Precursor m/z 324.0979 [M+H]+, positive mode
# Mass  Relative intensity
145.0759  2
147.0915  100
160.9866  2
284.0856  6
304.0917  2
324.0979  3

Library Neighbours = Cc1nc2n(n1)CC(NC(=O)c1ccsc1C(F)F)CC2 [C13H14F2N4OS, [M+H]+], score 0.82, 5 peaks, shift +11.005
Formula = C15H15F2N3OS
Precursor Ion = C15H16F2N3OS+
Smiles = Cc1ccnc(C(NC(=O)c2ccsc2C(F)F)C2CC2)n1
Instrument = Orbitrap ID-X
Collision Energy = NCE 20%
